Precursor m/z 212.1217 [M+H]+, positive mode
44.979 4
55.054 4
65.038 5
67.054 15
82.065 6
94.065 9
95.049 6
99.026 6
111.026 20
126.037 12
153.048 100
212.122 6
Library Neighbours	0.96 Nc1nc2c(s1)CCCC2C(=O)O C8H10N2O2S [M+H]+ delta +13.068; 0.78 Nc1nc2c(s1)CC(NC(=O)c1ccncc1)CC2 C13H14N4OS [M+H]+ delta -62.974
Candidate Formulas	C10H17N3S (+0.5 ppm), C9H19ClFNO (+2.4 ppm), C8H19FNO2P (+3.2 ppm), C7H18FN3OS (-4.9 ppm)
Formula	C10H17N3S
Class	Organonitrogen compounds / Amines
Smiles	CCCNC1CCc2nc(N)sc2C1
Instrument	Orbitrap ID-X, MSn scans merged into one pseudo-MS2
Collision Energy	merged NCE 20/30/40/60
